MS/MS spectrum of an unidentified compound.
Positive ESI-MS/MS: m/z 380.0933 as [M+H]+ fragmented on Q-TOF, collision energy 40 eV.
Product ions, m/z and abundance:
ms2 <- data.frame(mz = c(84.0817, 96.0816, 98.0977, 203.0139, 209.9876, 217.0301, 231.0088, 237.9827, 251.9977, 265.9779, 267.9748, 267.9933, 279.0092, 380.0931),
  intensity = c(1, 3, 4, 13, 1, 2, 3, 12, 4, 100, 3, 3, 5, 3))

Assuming [M+H]+, subtracting the adduct gives 380.0933 - 1.0073 = 379.0860 Da for the neutral.
For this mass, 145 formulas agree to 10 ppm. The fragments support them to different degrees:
C12H16F3N7S2 -0.1 ppm, 95%
C14H14FN7O3S -0.7 ppm, 95%
C12H17N3O11 -0.8 ppm, 98%
C18H19Cl2N3O2 +1.6 ppm, 98%
C17H19ClN3O3P +2.0 ppm, 98%
Equally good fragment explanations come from C18H19Cl2N3O2 and C12H17N3O11. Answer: C18H19Cl2N3O2, with +1.6 ppm error and RDBE 10.
Here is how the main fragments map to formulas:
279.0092 C13H9Cl2N2O+, loss of C5H11NO
267.9933 C12H8Cl2NO2+, loss of C6H12N2
265.9779 C12H6Cl2NO2+, loss of C6H14N2
237.9827 C11H6Cl2NO+, loss of C7H14N2O
98.0977 C6H12N+, loss of C12H8Cl2N2O2
96.0816 C6H10N+, loss of C12H10Cl2N2O2
Substructures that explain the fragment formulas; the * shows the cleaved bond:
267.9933 *C(=O)c1ccc(Oc2cccc(Cl)c2Cl)nc1
265.9779 *C(=O)c1ccc(Oc2cccc(Cl)c2Cl)nc1
237.9827 *c1ccc(Oc2cccc(Cl)c2Cl)nc1
98.0977 *CC1CCN(C)C1
Identified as CN1CCC(CNC(=O)c2ccc(Oc3cccc(Cl)c3Cl)nc2)C1 (molecular formula C18H19Cl2N3O2).
